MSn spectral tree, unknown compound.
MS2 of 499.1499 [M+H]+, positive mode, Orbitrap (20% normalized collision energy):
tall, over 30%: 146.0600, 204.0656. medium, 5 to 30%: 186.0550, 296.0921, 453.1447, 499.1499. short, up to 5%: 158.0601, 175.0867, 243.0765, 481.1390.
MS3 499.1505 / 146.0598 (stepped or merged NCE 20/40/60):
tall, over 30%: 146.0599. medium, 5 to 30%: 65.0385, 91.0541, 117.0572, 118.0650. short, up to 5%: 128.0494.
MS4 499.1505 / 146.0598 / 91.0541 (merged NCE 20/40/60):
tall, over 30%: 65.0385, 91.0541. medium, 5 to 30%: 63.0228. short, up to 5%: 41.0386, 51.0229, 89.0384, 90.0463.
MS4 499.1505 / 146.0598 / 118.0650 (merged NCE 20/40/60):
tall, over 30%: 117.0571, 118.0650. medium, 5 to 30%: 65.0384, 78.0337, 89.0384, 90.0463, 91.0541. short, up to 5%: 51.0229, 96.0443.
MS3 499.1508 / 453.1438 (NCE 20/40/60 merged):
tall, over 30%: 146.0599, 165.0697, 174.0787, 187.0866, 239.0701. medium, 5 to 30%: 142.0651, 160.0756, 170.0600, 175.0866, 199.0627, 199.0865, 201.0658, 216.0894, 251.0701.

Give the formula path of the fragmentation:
C28H23N2O7+, minus C19H15NO6 gives C9H8NO+, minus C2HNO gives C7H7+
C28H23N2O7+, minus C19H15NO6 gives C9H8NO+, minus CO gives C8H8N+
C28H23N2O7+, minus CH2O2 gives C27H21N2O5+
formula	C28H22N2O7
smiles	O=C(COc1ccc2c(-c3ccccc3)cc(=O)oc2c1)NC(Cc1c[nH]c2ccc(O)cc12)C(=O)O
name	EiM07-29406
